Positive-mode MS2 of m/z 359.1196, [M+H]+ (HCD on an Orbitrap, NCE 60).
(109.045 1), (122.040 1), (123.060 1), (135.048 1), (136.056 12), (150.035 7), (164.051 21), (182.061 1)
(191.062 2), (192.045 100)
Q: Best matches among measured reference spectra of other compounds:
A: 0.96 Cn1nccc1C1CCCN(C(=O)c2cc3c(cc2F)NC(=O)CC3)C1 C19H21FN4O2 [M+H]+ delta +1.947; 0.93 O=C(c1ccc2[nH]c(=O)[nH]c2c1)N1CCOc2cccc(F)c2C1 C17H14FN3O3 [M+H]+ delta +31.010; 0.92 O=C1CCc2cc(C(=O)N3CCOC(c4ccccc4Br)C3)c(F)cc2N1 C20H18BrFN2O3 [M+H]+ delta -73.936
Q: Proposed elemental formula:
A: C19H16F2N2O3
Q: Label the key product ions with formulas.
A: 192.045 C10H7FNO2+, 164.051 C9H7FNO+, 150.035 C8H5FNO+, 136.056 C8H7FN+
Q: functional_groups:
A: amide, lactam, benzene ring, aryl fluoride
Q: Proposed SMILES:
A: O=C1CCc2cc(C(=O)N3CCOc4cccc(F)c4C3)c(F)cc2N1
Q: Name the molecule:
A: 7-fluoro-6-(6-fluoro-2,3,4,5-tetrahydro-1,4-benzoxazepine-4-carbonyl)-1,2,3,4-tetrahydroquinolin-2-one
